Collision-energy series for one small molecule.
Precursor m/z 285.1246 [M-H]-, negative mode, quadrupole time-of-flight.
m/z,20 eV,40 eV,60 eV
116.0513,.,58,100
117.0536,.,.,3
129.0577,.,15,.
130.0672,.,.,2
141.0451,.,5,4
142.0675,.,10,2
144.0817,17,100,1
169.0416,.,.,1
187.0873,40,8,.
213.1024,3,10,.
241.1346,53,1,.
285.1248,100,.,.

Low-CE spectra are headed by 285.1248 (C16H17N2O3-); high-CE spectra are headed by 116.0513 (C8H6N-).
Q: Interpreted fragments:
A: 241.1346 C15H17N2O-, 187.0873 C11H11N2O-, 144.0817 C10H10N-, 116.0513 C8H6N-
Q: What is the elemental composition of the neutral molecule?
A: C16H18N2O3
Q: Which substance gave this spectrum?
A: 1-(1-ethyl-1H-indole-3-carbonyl)pyrrolidine-3-carboxylic acid
Q: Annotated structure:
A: CCn1cc(C(=O)N2CCC(C(=O)O)C2)c2ccccc21
